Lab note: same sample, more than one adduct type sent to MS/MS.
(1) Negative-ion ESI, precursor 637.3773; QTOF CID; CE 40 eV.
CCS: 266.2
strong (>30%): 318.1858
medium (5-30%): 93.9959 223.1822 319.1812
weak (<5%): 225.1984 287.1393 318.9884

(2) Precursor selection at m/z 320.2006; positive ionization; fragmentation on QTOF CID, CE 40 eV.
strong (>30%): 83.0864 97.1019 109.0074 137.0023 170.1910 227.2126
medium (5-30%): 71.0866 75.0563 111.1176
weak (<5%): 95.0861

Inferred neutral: 319.1923 from 637.3773 as [2M-H]-, 319.1933 from 320.2006 as [M+H]+
1. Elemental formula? C14H29N3O3S
2. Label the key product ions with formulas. from the [M+H]+ precursor, 227.2126 C13H27N2O+; 170.1910 C11H24N+; 97.1019 C7H13+; 83.0864 C6H11+; 75.0563 C2H7N2O+
3. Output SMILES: CCC(C)(C)C1CCC(NC(=O)CNS(=O)(=O)NC)CC1
